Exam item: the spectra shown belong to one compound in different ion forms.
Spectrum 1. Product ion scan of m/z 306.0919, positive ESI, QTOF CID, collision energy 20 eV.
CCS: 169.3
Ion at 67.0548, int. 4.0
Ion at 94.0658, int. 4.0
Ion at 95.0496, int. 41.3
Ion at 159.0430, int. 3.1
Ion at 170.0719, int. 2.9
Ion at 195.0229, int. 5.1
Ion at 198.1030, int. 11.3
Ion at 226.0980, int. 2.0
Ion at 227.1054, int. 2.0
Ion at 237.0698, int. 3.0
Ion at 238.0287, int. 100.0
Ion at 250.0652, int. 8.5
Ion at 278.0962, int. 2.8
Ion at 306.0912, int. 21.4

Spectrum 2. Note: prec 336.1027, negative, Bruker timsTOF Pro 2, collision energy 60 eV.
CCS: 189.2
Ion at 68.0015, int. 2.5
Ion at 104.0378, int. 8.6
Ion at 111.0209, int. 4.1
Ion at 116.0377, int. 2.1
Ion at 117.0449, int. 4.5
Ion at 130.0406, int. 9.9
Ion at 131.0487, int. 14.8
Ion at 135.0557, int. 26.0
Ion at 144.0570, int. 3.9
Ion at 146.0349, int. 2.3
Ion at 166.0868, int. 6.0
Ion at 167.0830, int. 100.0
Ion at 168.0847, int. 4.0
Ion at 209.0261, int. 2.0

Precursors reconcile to 337.1108 from 306.0919 as [M+H-CH3OH]+, 337.1100 from 336.1027 as [M-H]-.
1. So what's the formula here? C15H19N3O4S
2. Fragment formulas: from the [M+H-CH3OH]+ precursor, 250.0652 C11H12N3O2S+; 238.0287 C9H8N3O3S+; 198.1030 C12H12N3+; 94.0658 C6H8N+; 67.0548 C5H7+
3. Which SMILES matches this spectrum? COC(C)(c1nc(-c2cccc(NS(C)(=O)=O)c2)no1)C1CC1
